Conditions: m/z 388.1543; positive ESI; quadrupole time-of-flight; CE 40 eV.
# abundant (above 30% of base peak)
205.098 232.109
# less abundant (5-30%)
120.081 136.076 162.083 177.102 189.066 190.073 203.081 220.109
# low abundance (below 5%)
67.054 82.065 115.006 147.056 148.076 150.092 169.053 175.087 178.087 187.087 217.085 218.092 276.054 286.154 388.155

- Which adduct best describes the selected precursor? [M+H]+
- Identify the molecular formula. C19H22ClN5O2
- Assigned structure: n1(C2CCN(C(=O)c3cc(C(C)C)nc4onc(C)c34)CC2)cc(Cl)cn1
